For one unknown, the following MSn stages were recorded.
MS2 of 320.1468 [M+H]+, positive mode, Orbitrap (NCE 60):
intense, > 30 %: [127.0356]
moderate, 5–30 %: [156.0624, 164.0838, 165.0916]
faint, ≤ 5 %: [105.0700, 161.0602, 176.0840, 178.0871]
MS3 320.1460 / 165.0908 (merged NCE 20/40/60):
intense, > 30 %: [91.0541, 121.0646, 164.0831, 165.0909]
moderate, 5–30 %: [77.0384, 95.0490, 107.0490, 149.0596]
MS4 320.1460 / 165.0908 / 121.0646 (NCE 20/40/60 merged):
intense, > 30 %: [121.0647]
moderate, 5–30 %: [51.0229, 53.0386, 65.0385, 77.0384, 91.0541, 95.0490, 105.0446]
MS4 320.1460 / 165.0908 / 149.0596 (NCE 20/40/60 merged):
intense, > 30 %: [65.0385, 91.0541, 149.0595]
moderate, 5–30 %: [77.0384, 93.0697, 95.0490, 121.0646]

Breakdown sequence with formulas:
C18H20F2NO2+, minus C8H7F2N gives C10H13O2+, minus C2H4O gives C8H9O+
C18H20F2NO2+, minus C8H7F2N gives C10H13O2+, minus CH4 gives C9H9O2+
{"formula": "C18H19F2NO2", "smiles": "COc1cc2c(cc1OC)CN(Cc1cc(F)cc(F)c1)CC2", "name": "2-[(3,5-difluorophenyl)methyl]-6,7-dimethoxy-1,2,3,4-tetrahydroisoquinoline"}
